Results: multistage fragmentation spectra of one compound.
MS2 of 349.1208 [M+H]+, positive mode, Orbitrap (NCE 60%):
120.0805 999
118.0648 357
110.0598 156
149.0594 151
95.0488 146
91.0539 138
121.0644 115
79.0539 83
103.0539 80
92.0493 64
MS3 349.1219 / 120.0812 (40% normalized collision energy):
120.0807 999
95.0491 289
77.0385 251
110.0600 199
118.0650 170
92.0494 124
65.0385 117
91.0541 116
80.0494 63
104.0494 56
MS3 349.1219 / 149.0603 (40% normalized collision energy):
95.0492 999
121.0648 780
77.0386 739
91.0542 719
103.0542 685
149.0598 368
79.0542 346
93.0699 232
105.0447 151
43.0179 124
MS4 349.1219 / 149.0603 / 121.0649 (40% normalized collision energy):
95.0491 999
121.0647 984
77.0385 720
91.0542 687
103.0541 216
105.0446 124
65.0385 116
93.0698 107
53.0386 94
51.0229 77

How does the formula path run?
C17H21N2O4S+, minus C9H11NO4S gives C8H10N+
C17H21N2O4S+, minus C8H12N2O2S gives C9H9O2+, minus CO gives C8H9O+
Question: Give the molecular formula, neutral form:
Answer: C17H20N2O4S
Question: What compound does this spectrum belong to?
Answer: 3-{[(3-ethylpyridin-2-yl)methyl]sulfamoyl}-4,5-dimethylbenzoic acid
Question: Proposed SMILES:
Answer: CCc1cccnc1CNS(=O)(=O)c1cc(C(=O)O)cc(C)c1C
